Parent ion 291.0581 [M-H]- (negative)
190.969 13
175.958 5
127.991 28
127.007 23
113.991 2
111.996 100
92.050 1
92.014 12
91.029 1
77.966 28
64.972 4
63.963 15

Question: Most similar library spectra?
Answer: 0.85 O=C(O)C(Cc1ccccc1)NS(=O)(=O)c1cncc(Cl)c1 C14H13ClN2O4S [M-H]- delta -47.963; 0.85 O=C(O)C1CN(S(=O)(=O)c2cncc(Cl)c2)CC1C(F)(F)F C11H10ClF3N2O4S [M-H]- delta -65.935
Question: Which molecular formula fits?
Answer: C11H17ClN2O3S
Question: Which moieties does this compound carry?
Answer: alcohol, sulfonamide, pyridine, aryl chloride
Question: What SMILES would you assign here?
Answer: CCC(C)C(CO)NS(=O)(=O)c1cncc(Cl)c1
Question: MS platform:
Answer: Bruker timsTOF Pro 2
Question: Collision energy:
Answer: 60 eV
Question: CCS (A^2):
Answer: 160.6
